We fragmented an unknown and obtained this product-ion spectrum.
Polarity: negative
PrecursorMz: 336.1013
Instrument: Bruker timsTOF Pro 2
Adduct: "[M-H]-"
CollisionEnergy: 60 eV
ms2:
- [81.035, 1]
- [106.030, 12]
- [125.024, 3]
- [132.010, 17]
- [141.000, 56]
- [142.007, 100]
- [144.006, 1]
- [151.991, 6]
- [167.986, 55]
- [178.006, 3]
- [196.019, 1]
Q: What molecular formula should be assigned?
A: C17H20ClNO4
Q: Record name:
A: (1s,3s)-3-{[5-chloro-2-(cyclopentyloxy)phenyl]carbamoyl}cyclobutane-1-carboxylic acid
Q: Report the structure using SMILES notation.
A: O=C(O)C1CC(C(=O)Nc2cc(Cl)ccc2OC2CCCC2)C1
